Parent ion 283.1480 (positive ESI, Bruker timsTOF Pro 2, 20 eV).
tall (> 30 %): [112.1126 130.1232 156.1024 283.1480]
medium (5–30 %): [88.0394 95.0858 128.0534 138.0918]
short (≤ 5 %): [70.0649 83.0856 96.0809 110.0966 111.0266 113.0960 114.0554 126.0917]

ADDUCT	[M+H]+
FORMULA	C14H22N2O2S
SMILES	O=C(NCCc1ccsc1)N1CCCC(CO)CC1
